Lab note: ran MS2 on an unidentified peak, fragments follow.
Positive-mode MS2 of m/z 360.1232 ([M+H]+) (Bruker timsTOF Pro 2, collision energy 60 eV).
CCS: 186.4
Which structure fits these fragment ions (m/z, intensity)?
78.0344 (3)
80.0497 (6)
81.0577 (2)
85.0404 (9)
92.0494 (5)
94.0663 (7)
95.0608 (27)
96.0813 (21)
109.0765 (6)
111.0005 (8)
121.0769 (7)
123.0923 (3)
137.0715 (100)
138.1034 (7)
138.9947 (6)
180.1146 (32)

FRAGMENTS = 137.0715 C7H9N2O+; 111.0005 C6H4Cl+; 96.0813 C6H10N+; 95.0608 C5H7N2+; 85.0404 C3H5N2O+
FORMULA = C17H18ClN5O2
RDBE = 11
SMILES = Cc1nc(C2CCN(Cc3noc(-c4cccc(Cl)c4)n3)CC2)no1
NAME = 1-{[5-(3-chlorophenyl)-1,2,4-oxadiazol-3-yl]methyl}-4-(5-methyl-1,2,4-oxadiazol-3-yl)piperidine
